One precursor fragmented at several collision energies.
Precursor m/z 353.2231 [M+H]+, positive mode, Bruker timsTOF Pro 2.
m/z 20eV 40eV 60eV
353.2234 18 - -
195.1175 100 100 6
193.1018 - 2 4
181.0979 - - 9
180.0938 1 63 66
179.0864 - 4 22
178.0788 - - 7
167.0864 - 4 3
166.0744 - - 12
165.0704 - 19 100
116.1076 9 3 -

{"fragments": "195.1175 C15H15+, 180.0938 C14H12+, 179.0864 C14H11+", "formula": "C22H28N2O2", "smiles": "Cc1cccc(C(NC(=O)N2CCCC(CO)C2)c2cccc(C)c2)c1", "name": "N-[bis(3-methylphenyl)methyl]-3-(hydroxymethyl)piperidine-1-carboxamide"}
